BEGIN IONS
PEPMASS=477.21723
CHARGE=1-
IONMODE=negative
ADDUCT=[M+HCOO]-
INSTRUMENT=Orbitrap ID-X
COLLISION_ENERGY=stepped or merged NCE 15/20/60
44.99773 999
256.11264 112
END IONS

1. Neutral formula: C22H32N4O3S
2. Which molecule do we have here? 4-({3,5-DIMETHYL-4-[(4-METHYLPIPERIDIN-1-YL)SULFONYL]-1H-PYRAZOL-1-YL}METHYL)-N-(PROPAN-2-YL)BENZAMIDE
3. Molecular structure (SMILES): Cc1nn(Cc2ccc(C(=O)NC(C)C)cc2)c(C)c1S(=O)(=O)N1CCC(C)CC1
